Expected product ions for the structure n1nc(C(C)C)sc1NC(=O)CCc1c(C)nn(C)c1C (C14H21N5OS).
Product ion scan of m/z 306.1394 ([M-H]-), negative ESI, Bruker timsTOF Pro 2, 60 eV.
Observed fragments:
m/z	Intensität
82.0177	0.24
109.0764	0.29
172.0768	0.03
205.1093	1.00
CCS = 179.6
